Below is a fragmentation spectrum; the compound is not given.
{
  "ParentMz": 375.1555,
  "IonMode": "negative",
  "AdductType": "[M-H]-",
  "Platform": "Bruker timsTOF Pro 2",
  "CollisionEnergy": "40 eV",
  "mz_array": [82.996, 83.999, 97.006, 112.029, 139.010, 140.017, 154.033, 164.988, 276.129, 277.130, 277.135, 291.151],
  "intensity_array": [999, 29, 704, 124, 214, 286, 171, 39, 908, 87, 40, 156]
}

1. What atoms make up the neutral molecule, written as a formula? C20H25FN2O2S
2. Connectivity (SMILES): CN(CC(=O)NC(CC(C)(C)C)c1ccc(F)cc1)C(=O)c1cccs1
